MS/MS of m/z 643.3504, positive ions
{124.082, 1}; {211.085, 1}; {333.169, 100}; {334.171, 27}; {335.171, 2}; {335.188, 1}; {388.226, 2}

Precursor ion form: [2M+Na]+. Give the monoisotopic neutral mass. 310.1794. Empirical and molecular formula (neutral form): C18H22N4O. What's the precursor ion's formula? C36H44N8NaO2+. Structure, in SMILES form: CCc1ccccc1C(=O)NCc1nnc(C2CC2)n1C1CC1. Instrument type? Bruker timsTOF Pro 2. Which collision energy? 40 eV. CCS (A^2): 257.8.
